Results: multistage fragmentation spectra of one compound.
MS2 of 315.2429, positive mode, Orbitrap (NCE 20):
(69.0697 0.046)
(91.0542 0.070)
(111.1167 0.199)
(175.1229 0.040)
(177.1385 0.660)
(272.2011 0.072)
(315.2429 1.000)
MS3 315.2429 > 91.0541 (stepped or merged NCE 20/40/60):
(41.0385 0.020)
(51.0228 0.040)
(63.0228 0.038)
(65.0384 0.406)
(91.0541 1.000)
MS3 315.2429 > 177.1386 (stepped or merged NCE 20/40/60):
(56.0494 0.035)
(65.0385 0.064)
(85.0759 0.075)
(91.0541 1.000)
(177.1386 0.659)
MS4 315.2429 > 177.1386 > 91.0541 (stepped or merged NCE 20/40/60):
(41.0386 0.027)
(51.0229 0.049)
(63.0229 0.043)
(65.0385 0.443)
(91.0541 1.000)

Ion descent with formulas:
C20H31N2O+ -(C13H24N2O)-> C7H7+
C20H31N2O+ -(C9H14O)-> C11H17N2+ -(C4H10N2)-> C7H7+
1. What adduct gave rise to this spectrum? [M+H]+
2. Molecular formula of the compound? C20H30N2O
3. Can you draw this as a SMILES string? CCC1CCC(C(=O)N2CCN(Cc3ccccc3)CC2)CC1
